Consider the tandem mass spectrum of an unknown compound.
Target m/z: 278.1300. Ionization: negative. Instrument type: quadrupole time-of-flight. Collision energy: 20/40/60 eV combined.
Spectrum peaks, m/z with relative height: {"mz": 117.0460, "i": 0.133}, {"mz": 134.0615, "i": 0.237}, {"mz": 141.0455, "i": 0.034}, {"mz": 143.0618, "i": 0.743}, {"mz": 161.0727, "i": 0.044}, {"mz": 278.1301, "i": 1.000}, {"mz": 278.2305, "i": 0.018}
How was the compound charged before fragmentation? [M-H]-
Which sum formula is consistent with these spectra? C17H17N3O
Predicted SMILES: Cc1ccc(C(=O)NC(C)c2nc3ccccc3[nH]2)cc1
